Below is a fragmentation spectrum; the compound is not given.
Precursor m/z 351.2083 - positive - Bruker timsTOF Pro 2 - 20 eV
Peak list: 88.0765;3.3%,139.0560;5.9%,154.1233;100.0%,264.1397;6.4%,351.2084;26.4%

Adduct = [M+H]+
Formula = C19H27FN2O3
Smiles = COc1ccc(F)cc1CNC(=O)CC1(N2CCOCC2)CCCC1
